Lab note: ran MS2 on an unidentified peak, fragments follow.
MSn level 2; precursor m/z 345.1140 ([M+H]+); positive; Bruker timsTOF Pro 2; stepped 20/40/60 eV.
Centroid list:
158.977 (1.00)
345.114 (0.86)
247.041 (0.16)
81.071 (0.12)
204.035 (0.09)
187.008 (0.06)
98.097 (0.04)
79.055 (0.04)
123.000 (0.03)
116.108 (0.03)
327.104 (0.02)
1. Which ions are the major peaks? 247.041 C10H13Cl2N2O+, 204.035 C9H12Cl2N+, 187.008 C9H9Cl2+, 158.977 C7H5Cl2+, 123.000 C7H4Cl+, 98.097 C6H12N+, 81.071 C6H9+, 79.055 C6H7+
2. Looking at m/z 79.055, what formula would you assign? C6H7+
3. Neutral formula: C16H22Cl2N2O2
4. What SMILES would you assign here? CC(CNC(=O)NC1CCC(O)CC1)c1c(Cl)cccc1Cl
